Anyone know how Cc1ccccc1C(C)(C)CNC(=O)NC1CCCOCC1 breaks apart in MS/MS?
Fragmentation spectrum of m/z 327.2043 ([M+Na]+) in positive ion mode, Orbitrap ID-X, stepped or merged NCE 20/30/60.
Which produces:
>30%: [101.1071 [C5H13N2+], 176.0819, 233.1396]
5-30%: [58.0649 [C3H8N+], 99.0913 [C5H11N2+], 134.0837 [C8H10N2+], 327.2039 [C18H28N2NaO2+]]
<5%: [44.0493 [C2H6N+], 129.1019 [C6H13N2O+]]
